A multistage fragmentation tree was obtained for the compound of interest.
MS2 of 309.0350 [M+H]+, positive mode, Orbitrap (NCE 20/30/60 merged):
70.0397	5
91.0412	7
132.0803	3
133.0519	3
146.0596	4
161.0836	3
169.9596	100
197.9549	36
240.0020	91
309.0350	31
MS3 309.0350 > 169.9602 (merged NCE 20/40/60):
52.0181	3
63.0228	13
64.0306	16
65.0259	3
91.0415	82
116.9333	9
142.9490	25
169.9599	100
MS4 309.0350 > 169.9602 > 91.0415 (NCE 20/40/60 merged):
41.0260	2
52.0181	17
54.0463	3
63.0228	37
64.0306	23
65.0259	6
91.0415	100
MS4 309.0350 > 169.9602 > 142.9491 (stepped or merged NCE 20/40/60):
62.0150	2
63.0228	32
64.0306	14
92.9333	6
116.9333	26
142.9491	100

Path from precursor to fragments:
C12H14BrN4O+ -(C6H9N3O)-> C6H5BrN+ -(Br)-> C6H5N+
C12H14BrN4O+ -(C6H9N3O)-> C6H5BrN+ -(CHN)-> C5H4Br+
1. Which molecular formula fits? C12H13BrN4O
2. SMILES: CC(Cn1cncn1)C(=O)Nc1ccc(Br)cc1
3. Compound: N-(4-bromophenyl)-2-methyl-3-(1H-1,2,4-triazol-1-yl)propanamide
